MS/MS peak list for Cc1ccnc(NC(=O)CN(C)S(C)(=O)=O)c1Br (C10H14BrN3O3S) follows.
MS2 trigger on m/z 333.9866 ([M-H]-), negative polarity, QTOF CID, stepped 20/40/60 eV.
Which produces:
DOMINANT (>30%) | 78.9189 [Br-], 256.0114 [C9H11BrN3O-]
INTERMEDIATE (5-30%) | 63.9631 [O2S-], 78.9843 [CH3O2S-], 333.9847 [C10H13BrN3O3S-]
CCS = 164.2
